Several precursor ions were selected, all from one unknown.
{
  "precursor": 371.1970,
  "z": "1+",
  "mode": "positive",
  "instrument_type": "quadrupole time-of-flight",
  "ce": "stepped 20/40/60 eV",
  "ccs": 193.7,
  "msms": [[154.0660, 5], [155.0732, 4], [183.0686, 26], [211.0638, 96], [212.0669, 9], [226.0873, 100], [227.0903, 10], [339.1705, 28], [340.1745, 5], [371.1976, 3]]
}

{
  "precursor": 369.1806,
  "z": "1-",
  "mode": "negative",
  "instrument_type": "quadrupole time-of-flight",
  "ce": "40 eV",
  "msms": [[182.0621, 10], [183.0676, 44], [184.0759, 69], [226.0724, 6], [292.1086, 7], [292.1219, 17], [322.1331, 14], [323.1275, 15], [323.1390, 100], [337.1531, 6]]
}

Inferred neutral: 370.1897 from 371.1970 as [M+H]+, 370.1879 from 369.1806 as [M-H]-
Formula: C21H26N2O4
Fragments: from the [M+H]+ precursor, 339.1705 C20H23N2O3+; 226.0873 C14H12NO2+; 211.0638 C13H9NO2+; 183.0686 C12H9NO+; 154.0660 C11H8N+
Smiles: COc1ccccc1Nc1ccccc1C(=O)NCC1(OC)CCOCC1
